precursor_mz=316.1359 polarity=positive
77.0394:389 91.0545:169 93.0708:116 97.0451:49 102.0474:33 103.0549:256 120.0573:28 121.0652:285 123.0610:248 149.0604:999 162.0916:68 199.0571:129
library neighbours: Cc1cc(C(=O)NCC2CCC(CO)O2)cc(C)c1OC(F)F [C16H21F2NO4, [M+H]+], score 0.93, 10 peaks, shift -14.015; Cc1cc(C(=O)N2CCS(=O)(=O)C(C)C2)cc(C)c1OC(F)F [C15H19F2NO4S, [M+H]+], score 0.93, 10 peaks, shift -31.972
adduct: [M+H]+
formula: C15H19F2NO4
precursor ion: C15H20F2NO4+
groups: amide; alcohol; benzene ring
name: 4-(difluoromethoxy)-N-[(3R,4S)-4-hydroxyoxolan-3-yl]-N,3,5-trimethylbenzamide
smiles: C(=O)(c1cc(C)c(OC(F)F)c(C)c1)N(C)C1COCC1O
instrument: Bruker timsTOF Pro 2
collision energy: 60 eV
ccs: 172.1
